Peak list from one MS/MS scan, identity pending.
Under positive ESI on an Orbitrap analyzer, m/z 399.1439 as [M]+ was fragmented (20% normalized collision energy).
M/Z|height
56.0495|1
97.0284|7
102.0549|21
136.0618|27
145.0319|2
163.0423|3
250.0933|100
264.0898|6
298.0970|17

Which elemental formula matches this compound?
C15H23N6O5S+
Natural-product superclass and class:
Carbohydrates > Nucleosides > Purine nucleos(t)ides
Compound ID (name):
S-adenosyl-L-methionine
Which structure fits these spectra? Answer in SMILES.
C(CC(N)C(=O)O)[S+](C)CC1OC(n2cnc3c(N)ncnc32)C(O)C1O
